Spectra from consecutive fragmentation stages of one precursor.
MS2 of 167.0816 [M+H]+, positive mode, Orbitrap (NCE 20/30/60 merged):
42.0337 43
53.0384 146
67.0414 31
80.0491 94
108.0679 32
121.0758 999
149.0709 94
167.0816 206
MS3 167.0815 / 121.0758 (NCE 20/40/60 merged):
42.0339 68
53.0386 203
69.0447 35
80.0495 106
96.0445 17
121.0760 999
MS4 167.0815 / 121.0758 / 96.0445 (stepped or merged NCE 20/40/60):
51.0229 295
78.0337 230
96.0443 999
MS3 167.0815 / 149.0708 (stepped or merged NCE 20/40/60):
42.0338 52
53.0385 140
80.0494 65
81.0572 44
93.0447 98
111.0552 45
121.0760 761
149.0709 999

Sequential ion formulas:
C8H11N2O2+, minus CH2O2 gives C7H9N2+
C8H11N2O2+, minus H2O gives C8H9N2O+
formula	C8H10N2O2
name	3-(2-methylpyrimidin-4-yl)propanoic acid
smiles	O=C(O)CCc1ccnc(C)n1
